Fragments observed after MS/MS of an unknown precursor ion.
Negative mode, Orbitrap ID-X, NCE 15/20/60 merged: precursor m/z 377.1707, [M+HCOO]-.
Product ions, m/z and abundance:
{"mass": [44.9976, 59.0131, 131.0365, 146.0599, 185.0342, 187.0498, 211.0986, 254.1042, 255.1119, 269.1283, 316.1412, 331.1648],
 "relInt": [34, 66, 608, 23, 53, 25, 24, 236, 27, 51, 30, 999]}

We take [M+HCOO]-, so the intact neutral weighs 377.1707 - 44.9982 = 332.1725 Da.
Within 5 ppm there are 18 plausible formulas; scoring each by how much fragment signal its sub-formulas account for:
C12H25N6O3P -0.2 ppm, 84%
C19H25FN2S +0.7 ppm, 100%
C18H24N2O4 -3.3 ppm, 100%
Equal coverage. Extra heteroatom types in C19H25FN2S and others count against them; C18H24N2O4 stands (-3.3 ppm, RDBE 8).
Diagnostic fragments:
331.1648 C18H23N2O4-, loss of formic acid from the adduct (CH2O2)
316.1412 C17H20N2O4-, loss of C2H5O2
269.1283 C16H17N2O2-, loss of C3H8O4
185.0342 C10H5N2O2-, loss of C9H20O4
131.0365 C8H5NO-, loss of C11H20NO5
59.0131 C2H3O2-, loss of C17H22N2O4
Final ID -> COc1ccc2cc(C(=O)NCC3(OCCO)CCCC3)[nH]c2c1 | C18H24N2O4
